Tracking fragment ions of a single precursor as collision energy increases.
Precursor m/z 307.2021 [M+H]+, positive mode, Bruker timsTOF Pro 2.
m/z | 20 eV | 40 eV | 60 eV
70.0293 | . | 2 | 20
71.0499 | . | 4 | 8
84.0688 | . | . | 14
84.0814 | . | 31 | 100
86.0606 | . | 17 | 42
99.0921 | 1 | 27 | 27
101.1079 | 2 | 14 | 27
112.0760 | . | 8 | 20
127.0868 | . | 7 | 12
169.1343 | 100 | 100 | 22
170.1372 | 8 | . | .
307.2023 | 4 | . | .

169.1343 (C9H17N2O+) is most intense at low collision energy but is overtaken by 84.0814 (C5H10N+) at high collision energy.
- What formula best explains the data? C17H26N2O3
- Tentative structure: N1(C(=O)CCCOc2ccccc2OCC)CCNCC1C
- Molecule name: 4-(2-ethoxyphenoxy)-1-(2-methylpiperazin-1-yl)butan-1-one
